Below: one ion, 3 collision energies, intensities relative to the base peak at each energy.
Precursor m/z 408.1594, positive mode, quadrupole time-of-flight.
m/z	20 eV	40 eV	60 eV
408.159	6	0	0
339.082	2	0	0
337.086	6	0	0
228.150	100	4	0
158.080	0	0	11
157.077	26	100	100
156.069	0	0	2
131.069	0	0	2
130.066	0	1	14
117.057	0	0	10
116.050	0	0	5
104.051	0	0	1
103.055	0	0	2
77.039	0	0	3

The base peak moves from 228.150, C14H18N3+, at the lowest energy to 157.077, C10H9N2+, at the highest.
Which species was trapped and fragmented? [M+H]+
Product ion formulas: 228.150 C14H18N3+, 157.077 C10H9N2+
What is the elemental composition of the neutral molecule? C22H22ClN5O
Structure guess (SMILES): CCCN(Cc1ccn(-c2ccccc2)n1)Cc1nnc(-c2ccccc2Cl)o1
Can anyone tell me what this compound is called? {[5-(2-chlorophenyl)-1,3,4-oxadiazol-2-yl]methyl}[(1-phenyl-1H-pyrazol-3-yl)methyl]propylamine
